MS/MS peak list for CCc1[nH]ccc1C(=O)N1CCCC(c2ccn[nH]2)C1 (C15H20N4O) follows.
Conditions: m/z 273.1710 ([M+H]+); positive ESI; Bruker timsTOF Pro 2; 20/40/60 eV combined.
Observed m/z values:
{"peakList": {"79.042": [10, "C5H5N+"],"94.066": [16, "C6H8N+"],"107.037": 11,"122.060": [100, "C7H8NO+"],"152.119": [88, "C8H14N3+"],"273.172": [7, "C15H21N4O+"]}}
Ion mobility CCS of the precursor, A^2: 161.5
